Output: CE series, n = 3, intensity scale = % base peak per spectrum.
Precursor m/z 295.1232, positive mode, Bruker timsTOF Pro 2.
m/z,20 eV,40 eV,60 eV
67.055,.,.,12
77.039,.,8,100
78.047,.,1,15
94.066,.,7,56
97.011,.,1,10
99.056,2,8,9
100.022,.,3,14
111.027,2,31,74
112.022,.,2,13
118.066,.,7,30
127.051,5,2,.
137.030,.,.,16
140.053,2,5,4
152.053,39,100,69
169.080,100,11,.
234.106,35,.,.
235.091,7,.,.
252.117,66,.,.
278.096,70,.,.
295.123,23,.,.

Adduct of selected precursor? [M+H]+. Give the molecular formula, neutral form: C13H18N4O2S. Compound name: {1-[(2R)-2-(2-methyl-1,3-thiazol-4-yl)pyrrolidine-1-carbonyl]cyclopropyl}urea. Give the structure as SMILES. C1CCN(C(=O)C2(NC(N)=O)CC2)C1c1csc(C)n1.
